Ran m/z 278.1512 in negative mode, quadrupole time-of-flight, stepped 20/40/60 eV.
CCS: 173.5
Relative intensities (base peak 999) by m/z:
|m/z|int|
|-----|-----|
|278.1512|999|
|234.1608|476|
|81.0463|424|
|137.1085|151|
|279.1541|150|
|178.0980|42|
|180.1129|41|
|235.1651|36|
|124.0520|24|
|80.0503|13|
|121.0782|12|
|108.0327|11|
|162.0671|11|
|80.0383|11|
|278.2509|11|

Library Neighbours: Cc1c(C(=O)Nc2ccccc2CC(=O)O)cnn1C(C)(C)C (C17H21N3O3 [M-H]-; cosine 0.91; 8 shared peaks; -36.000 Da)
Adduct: [M-H]-
Formula: C14H21N3O3
Precursor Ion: C14H20N3O3-
Fragments: 234.1608 C13H20N3O-; 180.1129 C9H14N3O-; 178.0980 C9H12N3O-; 137.1085 C8H13N2-; 81.0463 C4H5N2-
Neutral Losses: CO2 (carbon dioxide) to 234.1608
Rdbe: 6
Groups: carboxylic acid, amide, pyrrolidine, pyrazole
Smiles: Cc1c(C(=O)N2CCC(C(=O)O)C2)cnn1C(C)(C)C
